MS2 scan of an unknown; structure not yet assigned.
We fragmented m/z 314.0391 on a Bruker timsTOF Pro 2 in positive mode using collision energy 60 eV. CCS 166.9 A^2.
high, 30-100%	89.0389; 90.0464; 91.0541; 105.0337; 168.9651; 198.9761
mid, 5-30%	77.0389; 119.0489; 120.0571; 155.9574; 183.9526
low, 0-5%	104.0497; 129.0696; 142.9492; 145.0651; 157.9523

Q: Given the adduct [M+H]+, what is the neutral mass? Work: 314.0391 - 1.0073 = 313.0318 Da.
Allowing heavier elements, C13H16BrNO3 fits at +1.5 ppm (RDBE 6).
Diagnostic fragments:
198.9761 C8H8BrO+, loss of C5H9NO2
168.9651 C7H6Br+, loss of C6H11NO3
120.0571 C8H8O+, loss of C5H9BrNO2
105.0337 C7H5O+, loss of C6H12BrNO2
91.0541 C7H7+, loss of C6H10BrNO3; benzyl/tropylium
90.0464 C7H6+, loss of C6H11BrNO3
89.0389 C7H5+, loss of C6H12BrNO3
Assign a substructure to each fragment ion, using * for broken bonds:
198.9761 *Cc1cc(Br)cc(OC)c1
168.9651 *Cc1cc(*)cc(Br)c1
120.0571 *Cc1cc(*)cc(OC)c1
105.0337 *c1cc(*)cc(OC)c1
The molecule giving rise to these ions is COc1cc(Br)cc(CNC(=O)C2(O)CCC2)c1 (C13H16BrNO3).
